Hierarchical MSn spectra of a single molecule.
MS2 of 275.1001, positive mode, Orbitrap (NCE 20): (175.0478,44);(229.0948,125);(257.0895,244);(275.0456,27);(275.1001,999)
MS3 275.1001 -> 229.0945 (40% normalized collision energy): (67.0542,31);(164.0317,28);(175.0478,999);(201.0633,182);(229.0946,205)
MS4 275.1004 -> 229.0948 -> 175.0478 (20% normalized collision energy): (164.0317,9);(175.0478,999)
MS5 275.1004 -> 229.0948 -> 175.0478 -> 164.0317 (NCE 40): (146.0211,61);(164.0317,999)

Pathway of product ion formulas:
C12H14F3N2O2+ -(CH2O2)-> C11H12F3N2+ -(C4H6)-> C7H6F3N2+
Adduct	[M+H]+
Formula	C12H13F3N2O2
Smiles	O=C(O)C1CCN(c2ccc(C(F)(F)F)cn2)CC1
